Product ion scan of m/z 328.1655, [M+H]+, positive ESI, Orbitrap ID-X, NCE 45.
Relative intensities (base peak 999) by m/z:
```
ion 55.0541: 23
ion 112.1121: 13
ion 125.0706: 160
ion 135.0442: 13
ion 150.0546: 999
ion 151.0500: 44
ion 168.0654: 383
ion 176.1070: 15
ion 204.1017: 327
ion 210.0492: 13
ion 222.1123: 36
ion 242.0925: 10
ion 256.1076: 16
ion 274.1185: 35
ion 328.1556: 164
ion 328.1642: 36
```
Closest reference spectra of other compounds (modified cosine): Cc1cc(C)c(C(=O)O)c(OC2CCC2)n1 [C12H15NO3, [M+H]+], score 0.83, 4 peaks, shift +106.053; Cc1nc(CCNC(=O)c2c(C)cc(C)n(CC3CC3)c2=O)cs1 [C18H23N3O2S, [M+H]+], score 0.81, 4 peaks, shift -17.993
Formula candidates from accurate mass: C18H21N3O3 (-0.2 ppm), C10H23ClFN7O2 (-1.1 ppm), C13H22ClN7O (+2.4 ppm), C15H22FN3O4 (-3.7 ppm); 17 CHNOPSFCl formulas within 5 ppm
What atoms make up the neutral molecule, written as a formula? C18H21N3O3
Ion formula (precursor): C18H22N3O3+
Annotate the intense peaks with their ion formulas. 274.1185 C14H16N3O3+, 204.1017 C12H14NO2+, 151.0500 C7H7N2O2+, 150.0546 C8H8NO2+, 125.0706 C6H9N2O+
Best-matching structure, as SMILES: COc1ccc(NC(=O)c2c(C)cc(C)n(CC3CC3)c2=O)cn1
